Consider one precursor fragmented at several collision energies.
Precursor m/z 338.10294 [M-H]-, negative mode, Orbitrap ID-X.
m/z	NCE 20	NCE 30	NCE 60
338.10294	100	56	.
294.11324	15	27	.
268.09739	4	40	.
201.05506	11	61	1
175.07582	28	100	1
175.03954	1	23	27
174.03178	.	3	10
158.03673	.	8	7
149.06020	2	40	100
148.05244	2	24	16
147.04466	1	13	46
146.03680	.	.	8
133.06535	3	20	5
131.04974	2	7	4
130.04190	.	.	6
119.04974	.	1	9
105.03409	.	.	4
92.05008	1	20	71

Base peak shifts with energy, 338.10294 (C19H16NO5-) first, then 149.06020 (C9H9O2-) at the top of the ramp.
Question: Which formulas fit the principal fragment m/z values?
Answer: 294.11324 C18H16NO3-, 268.09739 C16H14NO3-, 201.05506 C12H9O3-, 175.07582 C11H11O2-, 175.03954 C10H7O3-, 149.06020 C9H9O2-, 148.05244 C9H8O2-, 147.04466 C9H7O2-
Question: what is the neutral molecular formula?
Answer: C19H17NO5
Question: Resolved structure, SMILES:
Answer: O=C(O)c1ccc(NC(=O)C2CC2c2ccc3c(c2)OCCO3)cc1
